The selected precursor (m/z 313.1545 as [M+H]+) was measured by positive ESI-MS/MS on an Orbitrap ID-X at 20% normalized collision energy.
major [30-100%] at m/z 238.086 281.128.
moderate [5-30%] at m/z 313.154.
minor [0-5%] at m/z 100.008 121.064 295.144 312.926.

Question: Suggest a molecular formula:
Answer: C18H20N2O3
Question: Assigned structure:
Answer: COCCNC(=O)c1cccc(NC(=O)Cc2ccccc2)c1
